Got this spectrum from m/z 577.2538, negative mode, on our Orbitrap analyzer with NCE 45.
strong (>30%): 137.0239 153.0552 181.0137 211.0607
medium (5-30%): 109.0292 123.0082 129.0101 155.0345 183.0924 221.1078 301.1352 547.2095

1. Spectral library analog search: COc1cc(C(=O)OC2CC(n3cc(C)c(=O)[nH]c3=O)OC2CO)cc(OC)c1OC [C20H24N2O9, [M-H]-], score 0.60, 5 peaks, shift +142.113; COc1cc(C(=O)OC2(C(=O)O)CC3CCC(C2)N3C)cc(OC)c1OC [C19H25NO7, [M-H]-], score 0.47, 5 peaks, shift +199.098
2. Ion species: [M-H]-
3. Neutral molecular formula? C32H38N2O8
4. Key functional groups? ester; methoxy; tertiary amine; benzene ring; indole; piperidine
5. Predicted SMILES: O(C)C(=O)C1C2CC3c4[nH]c5ccccc5c4CCN3CC2CC(OC(=O)c2cc(OC)c(OC)c(OC)c2)C1OC
6. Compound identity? Deserpidine
7. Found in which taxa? Rauvolfia tetraphylla, Rauvolfia serpentina
